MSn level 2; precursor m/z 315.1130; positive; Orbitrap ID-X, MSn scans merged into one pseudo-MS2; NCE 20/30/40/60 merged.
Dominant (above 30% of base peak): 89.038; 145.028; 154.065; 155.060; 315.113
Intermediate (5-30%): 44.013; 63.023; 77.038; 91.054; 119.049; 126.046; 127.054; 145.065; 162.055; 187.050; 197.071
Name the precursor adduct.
[M+H]+
Formulas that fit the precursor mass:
C20H14N2O2 (+0.6 ppm), C13H14N8S (-1.6 ppm), C13H24Cl2O4 (+1.8 ppm), C10H20F2N4OS2 (+3.4 ppm), C9H17ClF2N6O2 (-3.9 ppm); 28 CHNOPSFCl formulas within 5 ppm
From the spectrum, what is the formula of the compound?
C20H14N2O2
What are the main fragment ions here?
197.071 C12H9N2O+; 162.055 C9H8NO2+; 154.065 C11H8N+; 145.028 C9H5O2+; 127.054 C10H7+; 126.046 C10H6+; 91.054 C7H7+; 89.038 C7H5+
Annotated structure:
O=C(NN=Cc1cccc2ccccc12)c1cc2ccccc2o1
